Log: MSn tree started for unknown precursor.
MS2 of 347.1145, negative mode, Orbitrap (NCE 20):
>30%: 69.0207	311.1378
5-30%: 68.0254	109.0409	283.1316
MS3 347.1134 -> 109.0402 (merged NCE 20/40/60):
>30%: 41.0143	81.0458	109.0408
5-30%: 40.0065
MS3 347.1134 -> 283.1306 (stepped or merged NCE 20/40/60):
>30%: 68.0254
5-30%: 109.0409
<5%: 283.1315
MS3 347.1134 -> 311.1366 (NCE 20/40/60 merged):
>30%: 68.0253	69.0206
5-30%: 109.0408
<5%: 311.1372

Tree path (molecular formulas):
C14H16ClN8O- -(ClH)-> C14H15N8O-
Question: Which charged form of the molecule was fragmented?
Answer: [M+Cl]-
Question: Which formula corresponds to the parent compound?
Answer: C14H16N8O
Question: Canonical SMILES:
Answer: C(CCn1cnnn1)C(=O)Nc1ccc(Cn2cncn2)cc1
